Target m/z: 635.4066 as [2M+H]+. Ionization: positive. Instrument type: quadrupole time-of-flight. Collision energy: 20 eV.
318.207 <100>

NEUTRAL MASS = 317.1991
FORMULA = C19H27NO3
PRECURSOR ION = C38H55N2O6+
FRAGMENTS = 318.207 C19H28NO3+
